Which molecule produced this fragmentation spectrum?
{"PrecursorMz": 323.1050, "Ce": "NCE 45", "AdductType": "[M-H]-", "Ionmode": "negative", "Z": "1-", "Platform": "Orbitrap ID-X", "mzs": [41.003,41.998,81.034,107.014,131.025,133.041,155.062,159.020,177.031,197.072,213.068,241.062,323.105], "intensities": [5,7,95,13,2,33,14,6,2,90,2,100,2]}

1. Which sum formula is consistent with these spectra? C18H16N2O4
2. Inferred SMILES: C(=O)(Nc1ccccc1NC(=O)c1ccc(C)o1)c1ccc(C)o1
